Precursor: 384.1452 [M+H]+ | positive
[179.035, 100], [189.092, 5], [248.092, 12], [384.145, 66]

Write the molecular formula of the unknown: C21H21NO6
Total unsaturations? 12
Candidate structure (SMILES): c12cccc(C3CCCN3C(=O)c3ccc(OCC(=O)O)cc3)c1OCCO2
Instrument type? Bruker timsTOF Pro 2
Energy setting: 20 eV
CCS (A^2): 184.2
